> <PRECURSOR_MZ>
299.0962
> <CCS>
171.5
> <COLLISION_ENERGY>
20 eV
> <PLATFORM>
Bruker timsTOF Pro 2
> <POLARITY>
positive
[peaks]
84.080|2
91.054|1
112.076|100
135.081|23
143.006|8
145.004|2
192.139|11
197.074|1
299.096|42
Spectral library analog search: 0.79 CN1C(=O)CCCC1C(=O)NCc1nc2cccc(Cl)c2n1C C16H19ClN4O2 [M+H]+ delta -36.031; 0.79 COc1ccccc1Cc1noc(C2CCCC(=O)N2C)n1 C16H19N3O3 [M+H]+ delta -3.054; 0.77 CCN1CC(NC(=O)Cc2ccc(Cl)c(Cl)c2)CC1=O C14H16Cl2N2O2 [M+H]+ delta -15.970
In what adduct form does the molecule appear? [M+H]+
Formulas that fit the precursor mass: C14H16ClFN2O2 (+1.6 ppm), C13H16FN2O3P (+2.2 ppm), C10H9F3N8 (-4.4 ppm), C13H19N2O2PS (-5.2 ppm); 45 CHNOPSFCl formulas within 10 ppm
Predicted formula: C14H16ClFN2O2
Mass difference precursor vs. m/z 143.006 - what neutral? C7H12N2O2
functional_groups: amide, lactam, benzene ring, aryl fluoride, aryl chloride
Elucidated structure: CN1C(=O)CCCC1C(=O)NCc1ccc(Cl)c(F)c1
